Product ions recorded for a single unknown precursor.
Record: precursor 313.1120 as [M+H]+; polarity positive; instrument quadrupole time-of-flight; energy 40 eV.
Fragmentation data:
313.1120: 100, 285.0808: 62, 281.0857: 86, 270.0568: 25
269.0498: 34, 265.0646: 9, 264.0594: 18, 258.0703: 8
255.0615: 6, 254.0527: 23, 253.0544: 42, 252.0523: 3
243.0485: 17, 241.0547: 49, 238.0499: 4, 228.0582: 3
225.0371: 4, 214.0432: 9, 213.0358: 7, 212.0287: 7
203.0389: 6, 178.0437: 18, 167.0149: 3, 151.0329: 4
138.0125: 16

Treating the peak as [M+H]+ leaves a neutral of 313.1120 - 1.0073 = 312.1047 Da.
Candidates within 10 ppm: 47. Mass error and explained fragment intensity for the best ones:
C16H16N4OS +0.8 ppm, 95%
C15H18ClFN2O2 +2.1 ppm, 86%
C14H18FN2O3P +2.6 ppm, 90%
C13H14F2N4O3 +4.3 ppm, 85%
Most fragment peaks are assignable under C16H16N4OS, so it is kept (+0.8 ppm, RDBE 11).
Peak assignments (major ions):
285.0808 C14H13N4OS+, loss of ethylene (C2H4)
281.0857 C15H13N4S+, loss of methanol (CH4O)
269.0498 C13H9N4OS+, loss of C3H8
253.0544 C13H9N4S+, loss of C3H8O
241.0547 C12H9N4S+, loss of C4H8O
Each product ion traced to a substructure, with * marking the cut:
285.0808 *C(CN(*)c1ncnc2c(-c3ccccc3)nsc12)OC
281.0857 *C1CCN(c2ncnc3c(-c4ccccc4)nsc23)C1
These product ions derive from COC1CCN(c2ncnc3c(-c4ccccc4)nsc23)C1, molecular formula C16H16N4OS.
